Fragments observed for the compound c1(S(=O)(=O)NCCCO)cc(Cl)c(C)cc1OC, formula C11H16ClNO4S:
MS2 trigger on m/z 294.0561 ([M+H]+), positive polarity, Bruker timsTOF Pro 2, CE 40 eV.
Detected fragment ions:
Intense [over 30%]: [91.054 [C7H7+] / 125.016 [C7H6Cl+]]
Moderate [5 to 30%]: [89.039 [C7H5+] / 107.050 [C7H7O+] / 108.057 / 112.007 / 127.031 [C7H8Cl+] / 140.003 / 143.026 [C7H8ClO+] / 171.022]
CCS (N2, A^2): 161.9
